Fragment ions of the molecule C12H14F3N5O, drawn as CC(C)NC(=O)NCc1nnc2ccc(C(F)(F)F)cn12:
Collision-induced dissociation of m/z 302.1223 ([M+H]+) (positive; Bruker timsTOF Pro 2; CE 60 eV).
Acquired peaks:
High, > 30 %: m/z 141.0269 146.0221
Mid, 5–30 %: m/z 89.0199 114.0156 126.0155 152.0311 161.0330 163.0486 172.0375 188.0437 200.0434
Low, ≤ 5 %: m/z 92.0374
